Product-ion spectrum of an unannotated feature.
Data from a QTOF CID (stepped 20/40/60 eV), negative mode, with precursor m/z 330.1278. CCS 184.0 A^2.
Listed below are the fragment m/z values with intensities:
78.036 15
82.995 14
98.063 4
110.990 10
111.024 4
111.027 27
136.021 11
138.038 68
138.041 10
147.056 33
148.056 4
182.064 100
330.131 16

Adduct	[M-H]-
Formula	C17H21N3O2S
Rdbe	9
Smiles	CC1CN(C(=O)NC(C)c2ccncc2)CC(c2ccsc2)O1
